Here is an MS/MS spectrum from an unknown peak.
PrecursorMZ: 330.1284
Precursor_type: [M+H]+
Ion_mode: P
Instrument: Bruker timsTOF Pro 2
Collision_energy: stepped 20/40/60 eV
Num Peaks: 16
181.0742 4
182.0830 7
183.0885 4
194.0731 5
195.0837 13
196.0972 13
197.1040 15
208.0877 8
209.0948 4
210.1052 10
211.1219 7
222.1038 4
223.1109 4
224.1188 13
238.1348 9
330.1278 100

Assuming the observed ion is [M+H]+, M is 330.1284 - 1.0073 = 329.1211 Da.
We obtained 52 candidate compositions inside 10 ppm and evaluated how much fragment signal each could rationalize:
C15H24NO3PS -1.0 ppm, 97%
C17H19N3O2S +4.0 ppm, 100%
C12H25FNO4PS -4.5 ppm, 94%
Chosen: C17H19N3O2S. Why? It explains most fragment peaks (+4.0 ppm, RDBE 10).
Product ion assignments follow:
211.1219 C14H15N2+, loss of C3H5NO2S
197.1040 C13H13N2+, loss of C4H7NO2S
196.0972 C13H12N2+, loss of C4H8NO2S
183.0885 C12H11N2+, loss of C5H9NO2S
182.0830 C12H10N2+, loss of C5H10NO2S
Structural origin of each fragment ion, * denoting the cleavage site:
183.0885 *c1c(C#N)cnc2c(C)cc(C)cc12
182.0830 *c1c(C#N)cnc2c(C)cc(C)cc12
Final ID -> Cc1cc(C)c2ncc(C#N)c(N3CCS(=O)(=O)C(C)C3)c2c1 | C17H19N3O2S
Note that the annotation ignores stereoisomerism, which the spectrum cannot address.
